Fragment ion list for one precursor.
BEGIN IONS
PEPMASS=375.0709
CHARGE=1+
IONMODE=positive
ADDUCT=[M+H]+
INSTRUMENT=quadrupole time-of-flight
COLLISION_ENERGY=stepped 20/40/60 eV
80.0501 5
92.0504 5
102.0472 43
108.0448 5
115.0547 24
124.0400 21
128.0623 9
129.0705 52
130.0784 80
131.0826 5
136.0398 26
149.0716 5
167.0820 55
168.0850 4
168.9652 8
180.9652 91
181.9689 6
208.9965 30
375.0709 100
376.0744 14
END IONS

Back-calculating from [M+H]+, 375.0709 - 1.0073 yields a neutral mass of 374.0636 Da.
The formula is C18H19BrN2O2 (+1.7 ppm, RDBE 10).
Fragment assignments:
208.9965 C10H10Br+, loss of C8H10N2O2
180.9652 C8H6Br+, loss of C10H14N2O2
167.0820 C8H11N2O2+, loss of C10H9Br
130.0784 C10H10+, loss of C8H10BrN2O2
129.0705 C10H9+, loss of C8H11BrN2O2
Proposed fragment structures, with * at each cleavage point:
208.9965 *CC1(c2ccc(Br)cc2)CC1
167.0820 *N(C)Cc1ncccc1C(=O)O
130.0784 *CC1(c2ccc(*)cc2)CC1
129.0705 *CC1(c2ccc(*)cc2)CC1
The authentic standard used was 2-[({[1-(4-bromophenyl)cyclopropyl]methyl}(methyl)amino)methyl]pyridine-3-carboxylic acid, C18H19BrN2O2, SMILES CN(Cc1ncccc1C(=O)O)CC1(c2ccc(Br)cc2)CC1.
